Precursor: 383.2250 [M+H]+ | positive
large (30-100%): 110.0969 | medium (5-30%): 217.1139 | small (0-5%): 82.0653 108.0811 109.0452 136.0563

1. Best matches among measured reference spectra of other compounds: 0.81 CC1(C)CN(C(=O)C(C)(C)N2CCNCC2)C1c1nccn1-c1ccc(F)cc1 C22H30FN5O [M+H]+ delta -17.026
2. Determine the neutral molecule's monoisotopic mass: 382.2169
3. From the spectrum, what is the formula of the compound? C22H27FN4O
4. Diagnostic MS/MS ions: 109.0452 = fluorobenzyl
5. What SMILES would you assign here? CC1(C)CN(C(=O)C23CCCN2CCC3)C1c1nccn1-c1ccc(F)cc1
6. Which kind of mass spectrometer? Bruker timsTOF Pro 2
7. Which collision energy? 60 eV
8. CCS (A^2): 190.4
